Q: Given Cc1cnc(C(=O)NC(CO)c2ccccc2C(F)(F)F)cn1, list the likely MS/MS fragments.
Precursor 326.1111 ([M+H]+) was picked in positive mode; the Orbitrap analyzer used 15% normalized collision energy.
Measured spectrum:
120.0556:4[C6H6N3+] 138.0662:100[C6H8N3O+] 139.0502:16 141.0511:4[C8H7F2+] 147.0439:3[C9H7O2+] 148.0557:4 168.0620:16[C9H8F2N+] 169.0459:5[C9H7F2O+] 188.0683:33[C9H9F3N+] 266.0926:23[C15H12N3O2+] 308.1009:21[C15H13F3N3O+] 326.1114:18[C15H15F3N3O2+]
